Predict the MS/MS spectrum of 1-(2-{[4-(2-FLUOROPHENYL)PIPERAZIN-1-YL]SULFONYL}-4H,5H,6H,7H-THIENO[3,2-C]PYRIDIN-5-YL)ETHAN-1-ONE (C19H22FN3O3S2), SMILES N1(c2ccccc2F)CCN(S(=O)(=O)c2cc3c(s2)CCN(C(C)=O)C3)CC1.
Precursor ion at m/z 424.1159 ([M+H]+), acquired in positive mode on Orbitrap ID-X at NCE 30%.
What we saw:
56.0494(6) = C3H6N+;74.0963(9) = C4H12N+;138.0375(3) = C7H8NS+;138.0714(58) = C8H9FN+;152.0871(3) = C9H11FN+;177.0825(7) = C10H10FN2+;178.0903(2);179.0981(100) = C10H12FN2+;180.0480(3) = C9H10NOS+;180.1059(84);243.0602(11);382.1061(3) = C17H21FN3O2S2+;424.1165(14) = C19H23FN3O3S2+
